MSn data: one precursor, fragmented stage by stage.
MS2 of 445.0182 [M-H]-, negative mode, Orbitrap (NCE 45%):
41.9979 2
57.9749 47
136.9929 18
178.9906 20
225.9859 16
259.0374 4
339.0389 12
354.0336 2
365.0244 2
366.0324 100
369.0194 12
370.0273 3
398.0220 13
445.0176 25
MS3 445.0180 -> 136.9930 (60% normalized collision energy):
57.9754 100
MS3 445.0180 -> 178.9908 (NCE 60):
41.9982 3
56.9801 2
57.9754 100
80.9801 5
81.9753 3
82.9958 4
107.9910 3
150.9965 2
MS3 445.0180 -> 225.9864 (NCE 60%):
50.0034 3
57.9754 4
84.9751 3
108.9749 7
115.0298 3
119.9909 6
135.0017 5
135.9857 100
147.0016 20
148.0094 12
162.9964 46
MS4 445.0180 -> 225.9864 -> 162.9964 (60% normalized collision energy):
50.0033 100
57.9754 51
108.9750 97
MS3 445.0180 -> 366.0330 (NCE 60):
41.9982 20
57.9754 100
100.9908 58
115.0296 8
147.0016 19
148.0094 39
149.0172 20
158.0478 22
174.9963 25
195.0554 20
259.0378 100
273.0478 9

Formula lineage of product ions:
C19H14ClN4O3S2- -(CH3O2S)-> C18H11ClN4OS-
- Formula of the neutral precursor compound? C19H15ClN4O3S2
- Assigned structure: CS(=O)(=O)c1ccc2nc(NC(=O)c3cccc(Cn4cc(Cl)cn4)c3)sc2c1
